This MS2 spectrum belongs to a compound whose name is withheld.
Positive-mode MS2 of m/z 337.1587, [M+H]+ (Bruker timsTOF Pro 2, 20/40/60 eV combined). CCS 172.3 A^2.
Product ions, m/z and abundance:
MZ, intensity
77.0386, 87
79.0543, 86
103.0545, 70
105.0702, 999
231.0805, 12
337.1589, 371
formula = C17H24N2O3S
name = 3-{4-[(3-methylphenyl)methyl]piperazine-1-carbonyl}-1lambda6-thiolane-1,1-dione
smiles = Cc1cccc(CN2CCN(C(=O)C3CCS(=O)(=O)C3)CC2)c1
